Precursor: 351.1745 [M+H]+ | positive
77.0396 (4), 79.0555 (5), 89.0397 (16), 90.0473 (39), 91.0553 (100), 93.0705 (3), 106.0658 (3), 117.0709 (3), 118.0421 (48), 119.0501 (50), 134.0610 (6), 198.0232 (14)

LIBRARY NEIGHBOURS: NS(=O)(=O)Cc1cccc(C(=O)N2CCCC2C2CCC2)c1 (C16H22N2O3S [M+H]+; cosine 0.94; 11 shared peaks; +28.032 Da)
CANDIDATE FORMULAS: C18H23F5O (+0.9 ppm), C18H26N2O3S (+2.3 ppm), C18H26F4S (-5.5 ppm), C15H28Cl2N4O (+9.2 ppm), C16H25F3N2OS (+9.3 ppm); 54 CHNOPSFCl formulas within 10 ppm
FORMULA: C18H26N2O3S
SMILES: NS(=O)(=O)Cc1cccc(C(=O)N2CCCC2C2CCCCC2)c1
INSTRUMENT: Bruker timsTOF Pro 2
COLLISION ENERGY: 60 eV
CCS: 186.7
